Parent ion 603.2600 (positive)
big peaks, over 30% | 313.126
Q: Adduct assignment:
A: [2M+Na]+
Q: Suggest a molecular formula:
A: C12H17F3N4O
Q: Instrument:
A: Bruker timsTOF Pro 2
Q: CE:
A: 40 eV
Q: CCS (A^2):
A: 252.1
